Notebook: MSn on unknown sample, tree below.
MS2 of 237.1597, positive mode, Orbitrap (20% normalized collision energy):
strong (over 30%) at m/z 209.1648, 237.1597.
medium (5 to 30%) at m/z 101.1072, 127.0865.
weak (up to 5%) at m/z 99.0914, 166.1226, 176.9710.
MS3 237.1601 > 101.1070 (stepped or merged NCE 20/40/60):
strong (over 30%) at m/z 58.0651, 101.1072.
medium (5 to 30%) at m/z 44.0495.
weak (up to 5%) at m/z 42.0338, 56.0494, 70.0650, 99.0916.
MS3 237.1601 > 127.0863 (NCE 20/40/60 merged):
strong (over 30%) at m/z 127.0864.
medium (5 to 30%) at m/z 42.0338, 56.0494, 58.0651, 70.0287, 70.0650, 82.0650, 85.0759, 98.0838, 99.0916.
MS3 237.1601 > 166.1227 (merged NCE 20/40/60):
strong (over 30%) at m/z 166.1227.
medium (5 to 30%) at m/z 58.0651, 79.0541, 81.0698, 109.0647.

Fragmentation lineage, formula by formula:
C13H21N2O2+ -(C8H8O2)-> C5H13N2+
C13H21N2O2+ -(C7H10O)-> C6H11N2O+
C13H21N2O2+ -(C3H5NO)-> C10H16NO+
{"adduct": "[M+H-H2O]+", "formula": "C13H22N2O3", "smiles": "CN1CCN(C(=O)CC2(C(=O)O)CCCC2)CC1"}
